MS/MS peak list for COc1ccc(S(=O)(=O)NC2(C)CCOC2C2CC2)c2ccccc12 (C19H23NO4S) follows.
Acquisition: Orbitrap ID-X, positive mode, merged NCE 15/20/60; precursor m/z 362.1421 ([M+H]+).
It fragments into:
125.0957   999 / 221.0269   265 / 124.1117   229 / 69.0332   227 / 173.0597   145 /
175.0755   143 / 145.0647   113 / 81.0695   81 / 43.0177   77 / 142.0411   59 /
107.0852   49 / 79.0539   47
